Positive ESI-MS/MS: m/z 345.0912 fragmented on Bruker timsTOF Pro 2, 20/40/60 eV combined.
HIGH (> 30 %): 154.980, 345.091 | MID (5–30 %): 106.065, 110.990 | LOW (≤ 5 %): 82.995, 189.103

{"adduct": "[M+H]+", "neutral_mass": "344.0831", "formula": "C17H16N2O4S", "fragments": "154.980 C6H3O3S+; 110.990 C5H3OS+; 106.065 C7H8N+", "smiles": "CN(C(=O)c1ccc(C(=O)O)s1)C1CCN(c2ccccc2)C1=O"}
